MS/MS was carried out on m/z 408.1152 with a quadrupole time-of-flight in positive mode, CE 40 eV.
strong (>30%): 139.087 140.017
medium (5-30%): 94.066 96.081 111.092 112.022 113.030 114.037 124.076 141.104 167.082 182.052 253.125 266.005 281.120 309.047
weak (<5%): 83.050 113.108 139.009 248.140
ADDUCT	[M+H]+
NEUTRAL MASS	407.1070
FORMULA	C19H22ClN3O3S
SMILES	Cc1nc(COc2ccc(Cl)cc2)sc1C(=O)N1CCNC(=O)C1C(C)C
NAME	4-{2-[(4-chlorophenoxy)methyl]-4-methyl-1,3-thiazole-5-carbonyl}-3-(propan-2-yl)piperazin-2-one
